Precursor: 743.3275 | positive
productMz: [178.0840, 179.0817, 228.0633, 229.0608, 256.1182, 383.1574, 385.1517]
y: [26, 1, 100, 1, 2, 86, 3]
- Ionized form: [2M+Na]+
- What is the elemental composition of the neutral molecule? C19H24N2O5
- Annotate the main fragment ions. 383.1574 C19H24N2NaO5+, 228.0633 C11H11NNaO3+, 178.0840 C8H13NNaO2+
- Tentative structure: CN1C(=O)CC(C(=O)N(CCC(=O)O)C2CCOCC2)c2ccccc21
- Name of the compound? 3-[1-(1-methyl-2-oxo-1,2,3,4-tetrahydroquinolin-4-yl)-N-(oxan-4-yl)formamido]propanoic acid
- Instrument: Bruker timsTOF Pro 2
- Which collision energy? 60 eV
- Collision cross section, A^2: 264.3
